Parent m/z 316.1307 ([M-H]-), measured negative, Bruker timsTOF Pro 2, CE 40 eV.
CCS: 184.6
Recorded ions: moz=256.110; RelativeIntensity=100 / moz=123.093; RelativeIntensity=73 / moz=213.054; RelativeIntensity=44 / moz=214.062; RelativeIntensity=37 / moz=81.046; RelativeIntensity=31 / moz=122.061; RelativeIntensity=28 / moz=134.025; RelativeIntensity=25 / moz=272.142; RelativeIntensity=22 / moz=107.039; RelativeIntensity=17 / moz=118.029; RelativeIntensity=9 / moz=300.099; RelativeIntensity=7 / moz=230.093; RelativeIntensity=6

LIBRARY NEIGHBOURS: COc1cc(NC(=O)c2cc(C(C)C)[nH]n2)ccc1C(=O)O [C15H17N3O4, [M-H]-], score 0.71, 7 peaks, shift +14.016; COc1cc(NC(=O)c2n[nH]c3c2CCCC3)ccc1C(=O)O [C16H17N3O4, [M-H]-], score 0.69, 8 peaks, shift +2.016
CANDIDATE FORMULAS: C16H19N3O4 (+1.3 ppm), C17H20FN3S (+5.6 ppm), C11H25F2N3OS2 (-8.6 ppm); 41 CHNOPSFCl formulas within 10 ppm
FORMULA: C16H19N3O4
SMILES: COc1cc(NC(=O)c2cn(C(C)C)nc2C)ccc1C(=O)O
